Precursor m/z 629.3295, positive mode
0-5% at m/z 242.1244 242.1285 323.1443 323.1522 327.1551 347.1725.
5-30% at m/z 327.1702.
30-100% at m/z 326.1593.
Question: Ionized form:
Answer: [2M+Na]+
Question: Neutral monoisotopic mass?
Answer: 303.1695
Question: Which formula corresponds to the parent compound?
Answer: C15H21N5O2
Question: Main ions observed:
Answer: 326.1593 C15H21N5NaO2+
Question: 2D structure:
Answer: Cc1noc(C2CN(C(=O)c3ccc(C)n3C)CCN2C)n1
Question: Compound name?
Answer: 4-(1,5-dimethyl-1H-pyrrole-2-carbonyl)-1-methyl-2-(3-methyl-1,2,4-oxadiazol-5-yl)piperazine
Question: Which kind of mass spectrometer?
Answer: Bruker timsTOF Pro 2
Question: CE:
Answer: 20 eV
Question: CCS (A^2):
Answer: 242.8
